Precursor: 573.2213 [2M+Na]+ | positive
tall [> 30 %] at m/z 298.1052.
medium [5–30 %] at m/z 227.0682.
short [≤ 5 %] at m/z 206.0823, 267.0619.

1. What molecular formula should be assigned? C15H17NO4
2. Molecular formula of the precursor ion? C30H34N2NaO8+
3. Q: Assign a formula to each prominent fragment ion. 298.1052 C15H17NNaO4+
4. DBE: 8
5. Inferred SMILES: Cc1ccc(C)c2c(C)c(C(=O)NC(C)C(=O)O)oc12
6. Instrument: Bruker timsTOF Pro 2
7. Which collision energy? 40 eV
8. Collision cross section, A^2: 227.4
